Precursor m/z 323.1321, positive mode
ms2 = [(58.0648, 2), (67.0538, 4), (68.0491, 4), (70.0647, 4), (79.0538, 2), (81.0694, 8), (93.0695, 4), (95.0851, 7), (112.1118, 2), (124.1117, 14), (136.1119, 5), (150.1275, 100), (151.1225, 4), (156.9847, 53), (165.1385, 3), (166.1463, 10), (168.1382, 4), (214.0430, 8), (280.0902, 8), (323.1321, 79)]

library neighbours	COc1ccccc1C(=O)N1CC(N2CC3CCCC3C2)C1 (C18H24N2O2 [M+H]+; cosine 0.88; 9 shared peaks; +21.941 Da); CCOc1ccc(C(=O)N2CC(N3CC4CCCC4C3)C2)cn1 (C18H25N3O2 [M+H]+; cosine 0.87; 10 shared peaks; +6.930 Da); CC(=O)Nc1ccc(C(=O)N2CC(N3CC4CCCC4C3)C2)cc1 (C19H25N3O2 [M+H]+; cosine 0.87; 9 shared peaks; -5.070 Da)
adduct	[M+H]+
candidate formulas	C17H20ClFN2O (0.0 ppm), C11H21F3O7 (+2.8 ppm), C13H21F2N2O3P (-3.0 ppm), C15H24F2OS2 (+3.6 ppm), C12H20ClF5N2 (+4.1 ppm); 24 CHNOPSFCl formulas within 5 ppm
formula	C17H20ClFN2O
precursor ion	C17H21ClFN2O+
diagnostic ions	70.0647 = pyrrolinium (proline/pyrrolidine immonium)
smiles	O=C(c1ccc(F)cc1Cl)N1CC(N2CC3CCCC3C2)C1
instrument	Orbitrap ID-X
collision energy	NCE 20/30/60 merged
